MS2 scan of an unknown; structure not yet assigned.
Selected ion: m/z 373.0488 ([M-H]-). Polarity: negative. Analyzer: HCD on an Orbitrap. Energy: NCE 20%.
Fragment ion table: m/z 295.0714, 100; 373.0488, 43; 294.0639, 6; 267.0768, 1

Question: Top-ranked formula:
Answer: C17H14N2O6S
Question: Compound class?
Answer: 1-benzopyrans
Question: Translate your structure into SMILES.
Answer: CS(=O)(=O)Nc1cc2occ(NC=O)c(=O)c2cc1Oc1ccccc1
Question: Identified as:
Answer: Iguratimod
